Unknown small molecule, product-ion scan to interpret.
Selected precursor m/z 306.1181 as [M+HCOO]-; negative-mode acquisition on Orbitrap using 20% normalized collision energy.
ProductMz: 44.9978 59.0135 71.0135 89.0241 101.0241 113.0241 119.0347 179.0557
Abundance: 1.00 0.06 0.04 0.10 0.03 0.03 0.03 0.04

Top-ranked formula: C11H19NO6
Annotated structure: CC(C#N)C(C)OC1OC(CO)C(O)C(O)C1O
